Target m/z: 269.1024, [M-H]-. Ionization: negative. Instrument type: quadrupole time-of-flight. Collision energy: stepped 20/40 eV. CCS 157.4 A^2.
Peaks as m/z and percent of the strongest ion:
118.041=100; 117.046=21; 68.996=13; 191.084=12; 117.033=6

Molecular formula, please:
C12H13F3N4
Molecular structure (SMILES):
N#Cc1cccnc1NC1CC(NCC(F)(F)F)C1
